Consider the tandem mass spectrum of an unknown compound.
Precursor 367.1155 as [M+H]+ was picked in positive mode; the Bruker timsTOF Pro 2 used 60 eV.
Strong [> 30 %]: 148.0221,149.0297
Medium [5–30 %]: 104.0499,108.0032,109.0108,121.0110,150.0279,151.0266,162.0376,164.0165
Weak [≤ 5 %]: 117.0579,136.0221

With [M+H]+ as the ion type, we get M = 367.1155 - 1.0073 = 366.1082.
Tolerance 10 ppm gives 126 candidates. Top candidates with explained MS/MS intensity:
C12H17F3N6O2S -1.0 ppm, 100%
C15H16F2N6OS +2.1 ppm, 100%
C13H21F2N4O2PS -2.4 ppm, 100%
C17H22N2O3S2 +2.8 ppm, 100%
C14H21ClF2N4OS -2.8 ppm, 100%
Tie-break: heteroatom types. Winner C17H22N2O3S2 (+2.8 ppm, RDBE 8); runner-up C12H17F3N6O2S needs more element kinds.
Main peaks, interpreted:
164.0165 C8H6NOS+, loss of C9H17NO2S
149.0297 C8H7NS+, loss of C9H16NO3S
148.0221 C8H6NS+, loss of C9H17NO3S
104.0499 C7H6N+, loss of C10H17NO3S2
The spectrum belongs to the C17H22N2O3S2 compound c12ccccc1sc(CS(=O)(=O)CC(=O)NC1CCCCC1C)n2.
